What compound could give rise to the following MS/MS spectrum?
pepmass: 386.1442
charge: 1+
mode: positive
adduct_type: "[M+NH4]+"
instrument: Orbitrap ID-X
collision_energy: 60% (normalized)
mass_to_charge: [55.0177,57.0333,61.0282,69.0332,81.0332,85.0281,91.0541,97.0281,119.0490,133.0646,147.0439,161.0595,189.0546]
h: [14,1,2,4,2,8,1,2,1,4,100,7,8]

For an [M+NH4]+ ion, the uncharged species has mass 386.1442 - 18.0338 = 368.1104 Da.
Within 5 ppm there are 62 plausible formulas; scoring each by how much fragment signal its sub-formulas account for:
C11H13FN10O4 -0.4 ppm, 100%
C17H20O9 -1.0 ppm, 100%
C14H12N10O3 +2.7 ppm, 100%
Parsimony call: C17H20O9 (-1.0 ppm, RDBE 8) beats C14H12N10O3, which covers the fragments equally but needs more heteroatom kinds.
Major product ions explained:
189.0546 C11H9O3+, loss of C6H15NO6
161.0595 C10H9O2+, loss of C7H15NO7
147.0439 C9H7O2+, loss of C8H17NO7
133.0646 C9H9O+, loss of C8H15NO8
85.0281 C4H5O2+, loss of C13H19NO7
69.0332 C4H5O+, loss of C13H19NO8
55.0177 C3H3O+, loss of C14H21NO8
The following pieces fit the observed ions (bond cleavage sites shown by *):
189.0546 *c1cc2occc2cc1CCC(=O)O
161.0595 *CCc1cc2ccoc2cc1O*
147.0439 *Cc1cc2ccoc2cc1O*
133.0646 *Cc1cc2ccoc2cc1*
Structure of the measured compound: Cnidioside A, C17H20O9, O=C(O)CCc1cc2ccoc2cc1OC1OC(CO)C(O)C(O)C1O.
Biosynthesis-based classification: Shikimates and Phenylpropanoids; Coumarins; Simple coumarins
